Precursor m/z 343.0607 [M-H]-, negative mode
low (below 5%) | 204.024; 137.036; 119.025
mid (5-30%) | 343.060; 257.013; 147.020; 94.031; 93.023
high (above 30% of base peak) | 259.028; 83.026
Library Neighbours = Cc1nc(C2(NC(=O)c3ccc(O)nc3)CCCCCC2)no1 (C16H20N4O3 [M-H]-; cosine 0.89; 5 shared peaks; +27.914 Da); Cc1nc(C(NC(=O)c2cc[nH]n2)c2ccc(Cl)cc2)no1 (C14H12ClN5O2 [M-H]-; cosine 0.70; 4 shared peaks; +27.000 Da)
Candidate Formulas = C16H13ClN4O3 (+1.0 ppm), C11H16ClF3N4OS (-1.7 ppm), C14H18ClN2O4P (-3.8 ppm), C9H7F3N10O2 (-7.5 ppm), C19H9FN4O2 (-8.7 ppm); 116 CHNOPSFCl formulas within 10 ppm
Formula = C16H13ClN4O3
Fragments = 259.028 C13H8ClN2O2-, 94.031 C5H4NO-, 83.026 C3H3N2O-
Smiles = Cc1nc(C(NC(=O)c2cncc(O)c2)c2ccc(Cl)cc2)no1
Instrument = Bruker timsTOF Pro 2
Collision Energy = stepped 20/40/60 eV
Ccs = 191.3
